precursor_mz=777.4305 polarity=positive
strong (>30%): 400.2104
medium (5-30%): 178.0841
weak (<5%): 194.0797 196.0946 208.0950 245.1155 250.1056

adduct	[2M+Na]+
formula	C21H31NO5
fragments	400.2104 C21H31NNaO5+; 194.0797 C8H13NNaO3+; 178.0841 C8H13NNaO2+
smiles	OC(=O)CCN(C(=O)C(C)Oc1cc(C)ccc1C(C)C)C1CCOCC1
instrument	Bruker timsTOF Pro 2
collision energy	stepped 20/40/60 eV
ccs	272.9
